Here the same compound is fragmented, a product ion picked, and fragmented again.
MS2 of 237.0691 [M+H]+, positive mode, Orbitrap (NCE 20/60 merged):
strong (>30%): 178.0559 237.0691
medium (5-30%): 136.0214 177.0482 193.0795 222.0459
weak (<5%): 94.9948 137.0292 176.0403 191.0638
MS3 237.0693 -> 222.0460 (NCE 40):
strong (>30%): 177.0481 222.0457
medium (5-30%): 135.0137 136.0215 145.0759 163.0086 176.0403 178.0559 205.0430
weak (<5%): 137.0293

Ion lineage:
C11H13N2O2S+ -(CH3)-> C10H10N2O2S+
{"formula": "C11H12N2O2S", "name": "2-ethyl-4,5-dimethylthieno[2,3-d]pyrimidine-6-carboxylic acid", "smiles": "O=C(O)c1sc2nc(CC)nc(C)c2c1C"}
